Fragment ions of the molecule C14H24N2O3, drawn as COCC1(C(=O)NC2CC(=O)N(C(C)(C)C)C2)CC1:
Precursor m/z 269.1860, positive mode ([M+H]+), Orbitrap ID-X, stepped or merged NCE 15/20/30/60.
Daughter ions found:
-----
269.1861: 30% C14H25N2O3+
213.1235: 100% C10H17N2O3+
181.0971: 3% C9H13N2O2+
140.1068: 13% C8H14NO+
131.0700: 5%
130.0860: 97% C6H12NO2+
113.0594: 20% C6H9O2+
98.0597: 17% C5H8NO+
85.0645: 3% C5H9O+
84.0441: 75% C4H6NO+
81.0332: 15% C5H5O+
71.0488: 3% C4H7O+
70.0648: 3% C4H8N+
59.0489: 9% C3H7O+
57.0697: 9% C4H9+
56.0493: 5% C3H6N+
55.0540: 14% C4H7+
53.0384: 23% C4H5+
45.0334: 3% C2H5O+
44.0493: 2% C2H6N+
-----
